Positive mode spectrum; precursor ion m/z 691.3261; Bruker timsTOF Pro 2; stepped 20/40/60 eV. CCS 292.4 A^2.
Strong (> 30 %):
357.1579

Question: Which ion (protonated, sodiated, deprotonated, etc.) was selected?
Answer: [2M+Na]+
Question: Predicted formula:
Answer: C21H22N2O2
Question: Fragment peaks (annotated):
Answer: 357.1579 C21H22N2NaO2+
